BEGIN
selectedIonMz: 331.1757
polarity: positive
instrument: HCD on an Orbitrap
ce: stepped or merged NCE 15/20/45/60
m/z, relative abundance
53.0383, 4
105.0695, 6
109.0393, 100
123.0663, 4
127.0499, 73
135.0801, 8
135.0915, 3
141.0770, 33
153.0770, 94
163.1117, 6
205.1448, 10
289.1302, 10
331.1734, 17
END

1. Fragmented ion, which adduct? [M+H]+
2. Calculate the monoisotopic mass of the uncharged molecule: 330.1692
3. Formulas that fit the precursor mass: C17H30O2S2 (-0.9 ppm), C13H27FO8 (-1.7 ppm), C17H22N4O3 (-2.3 ppm), C14H28F2O4S (+2.4 ppm), C10H27FN6OS2 (+3.8 ppm); 21 CHNOPSFCl formulas within 5 ppm
4. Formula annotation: C17H22N4O3
5. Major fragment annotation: 163.1117 C11H15O+; 153.0770 C6H9N4O+; 141.0770 C5H9N4O+; 135.0801 C9H11O+; 123.0663 C5H7N4+; 109.0393 C5H5N2O+; 105.0695 C8H9+
6. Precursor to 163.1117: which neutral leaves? C6H8N4O2
7. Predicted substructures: amide, benzene ring, pyrazole
8. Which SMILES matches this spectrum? Cc1ccc(C(C)C)c(OCC(=O)NNC(=O)c2cc(C)[nH]n2)c1
